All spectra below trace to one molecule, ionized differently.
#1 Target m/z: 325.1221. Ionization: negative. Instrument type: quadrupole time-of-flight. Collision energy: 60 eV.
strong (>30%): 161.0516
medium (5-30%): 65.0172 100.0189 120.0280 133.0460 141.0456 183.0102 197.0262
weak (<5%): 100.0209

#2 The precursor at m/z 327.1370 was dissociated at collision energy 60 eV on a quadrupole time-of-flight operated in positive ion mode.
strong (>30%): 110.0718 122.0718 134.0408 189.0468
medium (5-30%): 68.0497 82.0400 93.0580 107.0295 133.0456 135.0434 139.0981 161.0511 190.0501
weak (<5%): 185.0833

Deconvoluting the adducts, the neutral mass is 326.1294 from 325.1221 as [M-H]-, 326.1297 from 327.1370 as [M+H]+.
FORMULA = C16H15FN6O
FRAGMENTS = from the [M+H]+ precursor, 189.0468 C10H6FN2O+; 161.0511 C9H6FN2+; 122.0718 C6H8N3+; 110.0718 C5H8N3+; 82.0400 C3H4N3+
SMILES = O=C(NCc1nnc2n1CCC2)c1cc(-c2ccc(F)cc2)[nH]n1
